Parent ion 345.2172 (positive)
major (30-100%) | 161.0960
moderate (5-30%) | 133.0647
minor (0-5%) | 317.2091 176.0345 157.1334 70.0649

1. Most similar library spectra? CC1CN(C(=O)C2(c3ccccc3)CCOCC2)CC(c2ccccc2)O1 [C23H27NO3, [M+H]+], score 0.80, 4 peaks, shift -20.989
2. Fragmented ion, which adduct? [M+H]+
3. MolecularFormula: C20H28N2O3
4. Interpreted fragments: 161.0960 C11H13O+; 157.1334 C8H17N2O+; 133.0647 C9H9O+
5. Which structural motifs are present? amide, methoxy, benzene ring, piperidine
6. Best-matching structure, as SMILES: COc1ccc(C2(C(=O)N3CCC(N(C)C(C)=O)CC3)CCC2)cc1
7. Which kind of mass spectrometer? Orbitrap ID-X
8. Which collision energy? 30% (normalized)
